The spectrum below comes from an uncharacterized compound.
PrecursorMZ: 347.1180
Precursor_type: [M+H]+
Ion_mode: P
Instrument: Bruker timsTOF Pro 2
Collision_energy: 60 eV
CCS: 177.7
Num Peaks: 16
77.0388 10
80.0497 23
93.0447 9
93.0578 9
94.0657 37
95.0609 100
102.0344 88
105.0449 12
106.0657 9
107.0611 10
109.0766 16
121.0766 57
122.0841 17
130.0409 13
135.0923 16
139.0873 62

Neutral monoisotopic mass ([M+H]+): 347.1180 - 1.0073 = 346.1107 Da
Accurate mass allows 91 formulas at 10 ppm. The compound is C16H18N4O3S (+2.2 ppm, 10 rings plus double bonds).
Proposed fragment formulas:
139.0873 C7H11N2O+, loss of C9H8N2O2S
135.0923 C8H11N2+, loss of C8H8N2O3S
122.0841 C7H10N2+, loss of C9H9N2O3S
121.0766 C7H9N2+, loss of C9H10N2O3S
109.0766 C6H9N2+, loss of C10H10N2O3S
102.0344 C7H4N+, loss of C9H15N3O3S
95.0609 C5H7N2+, loss of C11H12N2O3S
94.0657 C6H8N+, loss of C10H11N3O3S
80.0497 C5H6N+, loss of C11H13N3O3S
Substructures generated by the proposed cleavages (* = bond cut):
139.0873 *C(CO)C(*)c1cnn(C)c1
109.0766 *CC(*)c1cnn(C)c1
102.0344 *c1ccccc1C#N
95.0609 *C(*)c1cnn(C)c1
Record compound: 2-{[(3S,4R)-3-(hydroxymethyl)-4-(1-methyl-1H-pyrazol-4-yl)pyrrolidin-1-yl]sulfonyl}benzonitrile [C16H18N4O3S] Cn1cc(C2CN(S(=O)(=O)c3ccccc3C#N)CC2CO)cn1
